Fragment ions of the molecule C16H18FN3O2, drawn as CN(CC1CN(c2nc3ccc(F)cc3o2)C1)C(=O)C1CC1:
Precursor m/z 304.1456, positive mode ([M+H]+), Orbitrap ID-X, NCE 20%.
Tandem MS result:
304.146:100[C16H19FN3O2+] 236.120:46[C12H15FN3O+] 152.107:13[C9H14NO+] 205.077:4[C11H10FN2O+] 69.033:3[C4H5O+] 219.093:2[C12H12FN2O+]
